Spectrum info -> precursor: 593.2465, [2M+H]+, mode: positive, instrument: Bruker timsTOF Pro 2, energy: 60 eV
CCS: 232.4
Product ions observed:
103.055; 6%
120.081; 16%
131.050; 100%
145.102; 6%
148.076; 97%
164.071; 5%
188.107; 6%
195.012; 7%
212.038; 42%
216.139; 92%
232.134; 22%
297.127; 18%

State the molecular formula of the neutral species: C14H20N2O3S. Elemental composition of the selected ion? C28H41N4O6S2+. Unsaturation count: 6. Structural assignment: N(CC1CCC1)C(=O)c1cc(S(N)(=O)=O)c(C)cc1C.
